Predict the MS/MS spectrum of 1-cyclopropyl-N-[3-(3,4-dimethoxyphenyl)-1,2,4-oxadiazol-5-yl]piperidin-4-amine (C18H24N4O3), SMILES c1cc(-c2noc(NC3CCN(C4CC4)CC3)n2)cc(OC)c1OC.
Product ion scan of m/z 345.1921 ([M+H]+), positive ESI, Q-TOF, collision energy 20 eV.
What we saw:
345.1924   0.61 / 302.1861   0.05 / 274.1186   0.02 / 205.0611   0.09 / 179.0821   0.30 / 167.1184   1.00 / 124.1125   0.11 / 122.0972   0.02
CCS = 182.7
